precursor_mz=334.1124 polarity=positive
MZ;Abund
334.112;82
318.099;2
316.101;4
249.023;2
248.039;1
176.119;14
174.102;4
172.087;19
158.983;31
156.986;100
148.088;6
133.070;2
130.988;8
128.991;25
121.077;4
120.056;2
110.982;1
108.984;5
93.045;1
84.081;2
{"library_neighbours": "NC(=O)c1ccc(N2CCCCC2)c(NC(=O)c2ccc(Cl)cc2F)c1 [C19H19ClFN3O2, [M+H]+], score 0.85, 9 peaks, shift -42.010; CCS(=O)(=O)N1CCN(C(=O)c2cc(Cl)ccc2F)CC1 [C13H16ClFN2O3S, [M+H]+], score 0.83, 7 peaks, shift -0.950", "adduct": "[M+H]+", "formula": "C17H17ClFN3O", "precursor_ion": "C17H18ClFN3O+", "fragments": "316.101 C17H16ClFN3+; 172.087 C10H10N3+; 156.986 C7H3ClFO+; 128.991 C6H3ClF+; 108.984 C6H2Cl+", "smiles": "O=C(Nc1cccnc1N1CCCCC1)c1ccc(Cl)cc1F", "name": "4-chloro-2-fluoro-N-[2-(piperidin-1-yl)pyridin-3-yl]benzamide", "instrument": "Bruker timsTOF Pro 2", "collision_energy": "20/40/60 eV combined", "ccs": "177.1"}
